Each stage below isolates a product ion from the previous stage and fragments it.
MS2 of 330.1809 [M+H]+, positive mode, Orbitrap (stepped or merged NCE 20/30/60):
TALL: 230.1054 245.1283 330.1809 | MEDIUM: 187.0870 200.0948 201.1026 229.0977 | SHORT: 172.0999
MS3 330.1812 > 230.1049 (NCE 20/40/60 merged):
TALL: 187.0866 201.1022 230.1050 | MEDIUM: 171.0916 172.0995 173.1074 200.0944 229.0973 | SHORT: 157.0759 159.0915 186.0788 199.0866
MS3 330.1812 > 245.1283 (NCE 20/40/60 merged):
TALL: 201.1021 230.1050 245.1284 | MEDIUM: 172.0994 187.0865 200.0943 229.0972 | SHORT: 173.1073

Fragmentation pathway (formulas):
C18H24N3O3+ -(C5H10NO)-> C13H14N2O2+
C18H24N3O3+ -(C4H7NO)-> C14H17N2O2+
formula	C18H23N3O3
smiles	COc1cc(OC)c2nc(C)c3c(c2c1)CN(C(=O)NC(C)C)C3
